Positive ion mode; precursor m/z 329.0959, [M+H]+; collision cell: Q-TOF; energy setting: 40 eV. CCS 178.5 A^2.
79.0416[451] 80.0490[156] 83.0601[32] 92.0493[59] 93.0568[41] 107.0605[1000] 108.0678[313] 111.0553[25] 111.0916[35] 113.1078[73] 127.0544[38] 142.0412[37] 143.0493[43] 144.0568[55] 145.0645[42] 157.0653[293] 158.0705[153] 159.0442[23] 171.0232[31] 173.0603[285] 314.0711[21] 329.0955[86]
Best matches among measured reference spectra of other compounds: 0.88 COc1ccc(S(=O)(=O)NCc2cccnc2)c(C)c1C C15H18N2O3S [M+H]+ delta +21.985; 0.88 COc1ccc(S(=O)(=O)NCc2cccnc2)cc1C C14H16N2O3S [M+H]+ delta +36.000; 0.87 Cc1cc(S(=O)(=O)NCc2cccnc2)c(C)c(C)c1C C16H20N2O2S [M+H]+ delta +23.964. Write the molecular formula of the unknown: C17H16N2O3S. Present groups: methoxy; sulfonamide; benzene ring; pyridine. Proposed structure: COc1ccc(S(=O)(=O)NCc2cccnc2)c2ccccc12.
